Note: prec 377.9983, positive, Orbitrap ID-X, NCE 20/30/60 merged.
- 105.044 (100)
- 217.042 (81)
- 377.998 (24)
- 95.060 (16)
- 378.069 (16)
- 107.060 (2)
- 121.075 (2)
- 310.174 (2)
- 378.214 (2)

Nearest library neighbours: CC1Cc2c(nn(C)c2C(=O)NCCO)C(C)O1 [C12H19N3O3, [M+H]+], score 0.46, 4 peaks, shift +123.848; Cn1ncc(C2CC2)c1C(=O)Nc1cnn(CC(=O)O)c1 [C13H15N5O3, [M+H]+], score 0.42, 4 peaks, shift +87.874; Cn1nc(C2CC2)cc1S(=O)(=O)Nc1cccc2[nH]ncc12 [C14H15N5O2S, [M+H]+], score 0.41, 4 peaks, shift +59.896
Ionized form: [M+H]+
Possible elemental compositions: C12H9ClF5NO3S (-0.4 ppm), C15H9Cl2N5OS (+1.4 ppm), C13H11Cl2FN3O3P (+2.9 ppm), C13H4F5N3O3S (+4.4 ppm), C10H8F5N3O3S2 (-4.5 ppm); 79 CHNOPSFCl formulas within 5 ppm
Which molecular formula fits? C15H9Cl2N5OS
Moieties: benzene ring, pyridine, aryl chloride
Q: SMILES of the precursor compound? Clc1ccc(OCc2nn3c(-c4ccncc4)nnc3s2)c(Cl)c1
